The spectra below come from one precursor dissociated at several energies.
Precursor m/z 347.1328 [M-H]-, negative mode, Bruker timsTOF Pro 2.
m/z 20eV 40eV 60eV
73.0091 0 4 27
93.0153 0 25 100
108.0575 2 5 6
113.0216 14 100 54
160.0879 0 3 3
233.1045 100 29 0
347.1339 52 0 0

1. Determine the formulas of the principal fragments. 233.1045 C11H13N4O2-; 113.0216 C6H3F2-
2. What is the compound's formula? C17H18F2N4O2
3. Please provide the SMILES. Cc1nccc(NC2COCCC2NC(=O)c2cccc(F)c2F)n1
